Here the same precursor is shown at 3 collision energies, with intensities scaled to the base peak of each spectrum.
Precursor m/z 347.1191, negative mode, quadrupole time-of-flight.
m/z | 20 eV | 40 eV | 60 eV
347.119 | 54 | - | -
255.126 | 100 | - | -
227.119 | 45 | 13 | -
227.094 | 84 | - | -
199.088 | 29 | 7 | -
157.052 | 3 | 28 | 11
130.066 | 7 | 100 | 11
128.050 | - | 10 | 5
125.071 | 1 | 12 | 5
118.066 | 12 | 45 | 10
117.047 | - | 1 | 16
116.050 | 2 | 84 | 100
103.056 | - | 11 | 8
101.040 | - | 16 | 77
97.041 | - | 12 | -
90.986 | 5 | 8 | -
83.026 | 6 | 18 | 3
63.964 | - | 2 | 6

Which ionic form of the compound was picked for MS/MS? [M-H]-. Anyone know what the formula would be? C16H20N4O3S. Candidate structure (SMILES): CC1(C)CN(C(=O)Cn2cc(-c3ccccc3)nn2)CCS1(=O)=O.
